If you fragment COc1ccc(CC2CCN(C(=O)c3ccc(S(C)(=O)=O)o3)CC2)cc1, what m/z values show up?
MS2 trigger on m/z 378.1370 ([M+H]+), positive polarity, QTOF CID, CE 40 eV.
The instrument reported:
[82.005, 5] | [111.008, 21] | [121.065, 71] "C8H9O+" | [147.081, 12] "C10H11O+" | [161.096, 6] "C11H13O+" | [172.991, 100] "C6H5O4S+" | [174.988, 6] | [378.136, 8] "C19H24NO5S+"
CCS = 197.4
